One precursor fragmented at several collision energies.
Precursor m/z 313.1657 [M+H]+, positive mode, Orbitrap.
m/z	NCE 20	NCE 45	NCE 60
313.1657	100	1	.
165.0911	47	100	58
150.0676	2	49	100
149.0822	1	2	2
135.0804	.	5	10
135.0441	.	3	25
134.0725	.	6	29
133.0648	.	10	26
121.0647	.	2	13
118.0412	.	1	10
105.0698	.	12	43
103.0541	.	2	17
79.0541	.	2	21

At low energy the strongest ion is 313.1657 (C17H21N4O2+), but at high energy 150.0676 (C9H10O2+) outgrows it.
- Main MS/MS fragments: 165.0911 C10H13O2+, 150.0676 C9H10O2+, 135.0441 C8H7O2+, 134.0725 C9H10O+, 133.0648 C9H9O+, 121.0647 C8H9O+, 118.0412 C8H6O+, 105.0698 C8H9+
- What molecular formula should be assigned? C17H20N4O2
- Please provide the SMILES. c1(CCNc2nccn3nc(C)cc23)ccc(OC)c(OC)c1
- Chemical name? N-[2-(3,4-dimethoxyphenyl)ethyl]-2-methylpyrazolo[1,5-a]pyrazin-4-amine
